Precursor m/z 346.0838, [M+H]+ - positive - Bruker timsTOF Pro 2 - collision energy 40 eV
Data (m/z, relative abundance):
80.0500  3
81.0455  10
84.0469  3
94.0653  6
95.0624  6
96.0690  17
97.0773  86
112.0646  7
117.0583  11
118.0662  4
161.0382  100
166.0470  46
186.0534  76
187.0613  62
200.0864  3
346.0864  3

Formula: C14H14F3N3O2S
Smiles: Cc1cnn(C)c1S(=O)(=O)N1CCc2c1cccc2C(F)(F)F
Name: 1-[(1,4-dimethyl-1H-pyrazol-5-yl)sulfonyl]-4-(trifluoromethyl)-2,3-dihydro-1H-indole
